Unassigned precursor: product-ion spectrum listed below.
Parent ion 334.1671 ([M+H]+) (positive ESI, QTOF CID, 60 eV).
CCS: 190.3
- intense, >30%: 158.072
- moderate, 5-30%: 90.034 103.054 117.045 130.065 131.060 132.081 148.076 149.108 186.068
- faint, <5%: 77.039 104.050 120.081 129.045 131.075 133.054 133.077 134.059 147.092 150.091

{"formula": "C19H19N5O", "smiles": "Cc1nnc(-c2ccc(C(=O)Nc3ccc4c(c3)N(C)CC4)cc2)[nH]1", "name": "N-(1-methyl-2,3-dihydro-1H-indol-6-yl)-4-(5-methyl-4H-1,2,4-triazol-3-yl)benzamide"}
